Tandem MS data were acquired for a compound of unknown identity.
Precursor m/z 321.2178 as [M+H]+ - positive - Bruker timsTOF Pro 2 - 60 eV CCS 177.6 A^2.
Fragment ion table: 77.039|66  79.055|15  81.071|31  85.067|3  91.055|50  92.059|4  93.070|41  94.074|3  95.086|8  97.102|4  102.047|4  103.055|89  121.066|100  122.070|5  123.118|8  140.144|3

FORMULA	C18H28N2O3
GROUPS	phenol, urea, benzene ring
NAME	3-{[(2S,3R)-2-tert-butyloxolan-3-yl]methyl}-1-[(1S)-1-(3-hydroxyphenyl)ethyl]urea
SMILES	CC(NC(=O)NCC1CCOC1C(C)(C)C)c1cccc(O)c1
